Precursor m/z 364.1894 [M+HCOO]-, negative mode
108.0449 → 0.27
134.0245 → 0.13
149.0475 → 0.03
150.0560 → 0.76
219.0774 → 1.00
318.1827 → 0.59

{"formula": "C17H25N3O3", "fragments": "318.1827 C17H24N3O3-; 219.0774 C11H11N2O3-; 150.0560 C8H8NO2-; 134.0245 C7H4NO2-; 108.0449 C6H6NO-", "rdbe": "7", "groups": "amide; urea; benzene ring; piperidine", "smiles": "CC(=O)Nc1cccc(OCCNC(=O)N2CCCCC2C)c1", "instrument": "Bruker timsTOF Pro 2", "collision_energy": "20/40/60 eV combined", "ccs": "187.2"}
